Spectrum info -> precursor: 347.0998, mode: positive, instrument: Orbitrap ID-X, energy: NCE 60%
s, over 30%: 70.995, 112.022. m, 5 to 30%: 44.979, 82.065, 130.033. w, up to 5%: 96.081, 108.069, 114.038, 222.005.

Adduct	[M+H]+
Formula	C16H18N4OS2
Groups	tertiary amine, piperidine, thiophene, thiazole
Smiles	Cc1nc(CN2CCC(c3nnc(-c4ccsc4)o3)CC2)cs1
